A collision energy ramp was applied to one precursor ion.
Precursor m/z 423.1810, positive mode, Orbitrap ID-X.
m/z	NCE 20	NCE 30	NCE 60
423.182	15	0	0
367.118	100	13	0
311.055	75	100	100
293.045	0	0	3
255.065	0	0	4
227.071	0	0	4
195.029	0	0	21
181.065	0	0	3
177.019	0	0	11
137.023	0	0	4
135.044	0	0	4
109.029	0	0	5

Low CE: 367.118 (C21H19O6+) most intense. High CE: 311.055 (C17H11O6+) most intense.
Question: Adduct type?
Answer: [M+H]+
Question: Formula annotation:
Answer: C25H26O6
Question: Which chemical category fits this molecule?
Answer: Isoflavans
Question: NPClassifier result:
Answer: Shikimates and Phenylpropanoids > Isoflavonoids > Isoflavones
Question: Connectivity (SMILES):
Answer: CC(C)=CCc1c(O)c(CC=C(C)C)c2occ(-c3ccc(O)c(O)c3)c(=O)c2c1O
Question: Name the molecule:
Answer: 6,8-Diprenylorobol
